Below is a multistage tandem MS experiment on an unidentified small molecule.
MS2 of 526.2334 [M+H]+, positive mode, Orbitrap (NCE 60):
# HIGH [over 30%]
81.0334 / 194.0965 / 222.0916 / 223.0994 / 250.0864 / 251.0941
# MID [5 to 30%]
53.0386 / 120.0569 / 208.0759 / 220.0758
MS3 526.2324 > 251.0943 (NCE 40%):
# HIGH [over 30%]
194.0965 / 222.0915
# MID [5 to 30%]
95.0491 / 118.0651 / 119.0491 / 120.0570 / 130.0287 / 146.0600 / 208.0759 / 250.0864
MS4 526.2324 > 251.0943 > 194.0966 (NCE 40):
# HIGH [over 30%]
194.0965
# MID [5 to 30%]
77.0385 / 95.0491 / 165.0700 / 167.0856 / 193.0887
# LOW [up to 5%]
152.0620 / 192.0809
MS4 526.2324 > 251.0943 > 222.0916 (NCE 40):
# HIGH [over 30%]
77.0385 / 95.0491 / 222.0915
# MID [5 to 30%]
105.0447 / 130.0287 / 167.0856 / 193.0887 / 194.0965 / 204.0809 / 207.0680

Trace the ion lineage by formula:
C31H32N3O5+ -(C15H19N2O3)-> C16H13NO2+ -(C2HO2)-> C14H12N+
C31H32N3O5+ -(C15H19N2O3)-> C16H13NO2+ -(CHO)-> C15H12NO+
- Elemental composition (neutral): C31H31N3O5
- Compound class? Benzodiazines
- Best-matching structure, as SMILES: COc1ccc(C2Nc3ccccc3C(=O)N2Cc2ccco2)cc1COc1c(C)cc(NC(C)=O)cc1C
